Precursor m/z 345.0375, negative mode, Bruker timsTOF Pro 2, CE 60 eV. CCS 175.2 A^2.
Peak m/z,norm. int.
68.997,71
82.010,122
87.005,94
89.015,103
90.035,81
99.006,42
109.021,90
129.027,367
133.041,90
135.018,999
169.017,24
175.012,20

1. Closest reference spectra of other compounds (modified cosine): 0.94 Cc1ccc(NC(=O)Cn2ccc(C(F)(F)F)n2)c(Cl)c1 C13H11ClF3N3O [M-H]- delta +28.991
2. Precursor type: [M-H]-
3. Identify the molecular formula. C13H10ClF3N4O2
4. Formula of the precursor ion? C13H9ClF3N4O2-
5. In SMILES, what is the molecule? NC(=O)c1ccc(NC(=O)Cn2ccc(C(F)(F)F)n2)cc1Cl
